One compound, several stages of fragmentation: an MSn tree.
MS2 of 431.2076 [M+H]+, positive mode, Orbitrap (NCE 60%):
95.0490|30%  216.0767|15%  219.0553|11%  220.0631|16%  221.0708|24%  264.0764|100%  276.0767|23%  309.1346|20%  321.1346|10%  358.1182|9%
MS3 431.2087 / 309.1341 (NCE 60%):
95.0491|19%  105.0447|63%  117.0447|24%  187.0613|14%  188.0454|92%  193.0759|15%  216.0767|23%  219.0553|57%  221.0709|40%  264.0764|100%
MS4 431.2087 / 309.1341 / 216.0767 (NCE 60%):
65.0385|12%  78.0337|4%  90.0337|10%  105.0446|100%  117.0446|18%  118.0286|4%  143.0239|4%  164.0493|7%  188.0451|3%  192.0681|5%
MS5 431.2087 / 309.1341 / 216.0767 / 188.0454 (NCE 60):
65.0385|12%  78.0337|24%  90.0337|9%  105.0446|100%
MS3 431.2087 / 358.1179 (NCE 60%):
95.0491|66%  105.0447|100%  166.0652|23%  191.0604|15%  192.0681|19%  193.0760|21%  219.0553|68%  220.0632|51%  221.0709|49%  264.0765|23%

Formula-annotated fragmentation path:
C25H27N4O3+, minus C8H10O gives C17H17N4O2+
C25H27N4O3+, minus C4H11N gives C21H16N3O3+
{"formula": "C25H26N4O3", "smiles": "CCN(CC)c1nc2cc(C(=O)NCc3ccc(C)o3)ccc2c(=O)n1-c1ccccc1"}
